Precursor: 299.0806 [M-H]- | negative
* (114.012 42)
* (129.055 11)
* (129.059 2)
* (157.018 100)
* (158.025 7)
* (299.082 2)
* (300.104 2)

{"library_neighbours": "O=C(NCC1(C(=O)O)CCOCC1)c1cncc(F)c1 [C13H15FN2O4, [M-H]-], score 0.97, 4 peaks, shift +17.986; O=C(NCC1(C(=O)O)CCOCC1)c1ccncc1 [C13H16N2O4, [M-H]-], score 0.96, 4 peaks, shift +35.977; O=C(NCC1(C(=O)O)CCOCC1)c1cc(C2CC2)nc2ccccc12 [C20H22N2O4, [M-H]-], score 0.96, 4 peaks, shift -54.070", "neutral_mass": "300.0877", "formula": "C13H17ClN2O4", "fragments": "157.018 C6H6ClN2O-, 129.055 C6H9O3-, 114.012 C5H5ClN-", "name": "4-{[(4-chloro-1-methyl-1H-pyrrol-2-yl)formamido]methyl}oxane-4-carboxylic acid", "smiles": "Cn1cc(Cl)cc1C(=O)NCC1(C(=O)O)CCOCC1", "instrument": "Bruker timsTOF Pro 2", "collision_energy": "40 eV", "ccs": "170.9"}
